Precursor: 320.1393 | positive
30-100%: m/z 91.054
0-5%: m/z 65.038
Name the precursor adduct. [M+H]+. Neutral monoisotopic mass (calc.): 319.1321. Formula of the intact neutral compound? C19H17N3O2. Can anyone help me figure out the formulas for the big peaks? 91.054 C7H7+. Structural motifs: amide; benzene ring; pyrimidine. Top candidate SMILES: O=C(Cc1ccccc1)Nc1cc(OCc2ccccc2)ncn1. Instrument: Orbitrap ID-X. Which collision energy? 60% (normalized).
